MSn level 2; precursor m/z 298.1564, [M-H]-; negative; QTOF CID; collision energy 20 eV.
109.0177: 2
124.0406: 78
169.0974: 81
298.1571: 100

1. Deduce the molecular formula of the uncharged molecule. C17H21N3O2
2. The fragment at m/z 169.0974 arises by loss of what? C9H7N
3. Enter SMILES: CN(C)C(=O)C1CC1C(=O)N(C)Cc1cccc2[nH]ccc12
